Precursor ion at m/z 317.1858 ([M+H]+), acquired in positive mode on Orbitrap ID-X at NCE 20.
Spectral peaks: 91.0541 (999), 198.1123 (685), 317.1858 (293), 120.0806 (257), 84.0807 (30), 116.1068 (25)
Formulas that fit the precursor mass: C18H24N2O3 (-0.5 ppm), C13H27F3N2OS (-3.5 ppm), C15H25FN2O4 (-4.1 ppm); 14 CHNOPSFCl formulas within 5 ppm
What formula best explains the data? C18H24N2O3
Assign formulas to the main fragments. 198.1123 C10H16NO3+, 120.0806 C8H10N+, 91.0541 C7H7+
Peaks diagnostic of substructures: 91.0541 = benzyl/tropylium; 84.0807 = tetrahydropyridinium (piperidine type)
Deduced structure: N1(Cc2ccccc2)CC(C(=O)N2CCCC(OC)C2)CC1=O
